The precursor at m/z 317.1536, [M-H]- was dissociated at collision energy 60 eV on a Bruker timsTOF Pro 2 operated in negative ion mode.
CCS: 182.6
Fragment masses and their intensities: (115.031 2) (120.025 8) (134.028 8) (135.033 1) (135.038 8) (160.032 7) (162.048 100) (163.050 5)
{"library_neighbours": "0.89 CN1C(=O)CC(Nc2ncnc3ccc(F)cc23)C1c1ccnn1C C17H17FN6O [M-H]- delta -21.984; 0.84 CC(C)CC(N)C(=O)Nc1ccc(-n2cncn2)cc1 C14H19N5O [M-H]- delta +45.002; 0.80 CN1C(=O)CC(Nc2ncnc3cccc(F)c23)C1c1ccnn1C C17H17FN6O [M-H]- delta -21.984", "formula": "C15H19FN6O", "fragments": "135.038 C7H4FN2-, 120.025 C7H3FN-", "rdbe": "9", "smiles": "CC(C)n1nnnc1-c1ccc(NCC(=O)NC2CC2)cc1F"}
